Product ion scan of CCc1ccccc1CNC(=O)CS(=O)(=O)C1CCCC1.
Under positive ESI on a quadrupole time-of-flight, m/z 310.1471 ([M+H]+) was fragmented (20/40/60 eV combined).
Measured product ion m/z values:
{"peaks": [[77.0388, 0.03, "C6H5+"], [91.0544, 0.26, "C7H7+"], [93.0697, 0.02, "C7H9+"], [103.0547, 0.08, "C8H7+"], [115.0547, 0.03, "C9H7+"], [117.0701, 0.16, "C9H9+"], [119.0859, 1.00, "C9H11+"]]}
CCS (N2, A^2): 176.3
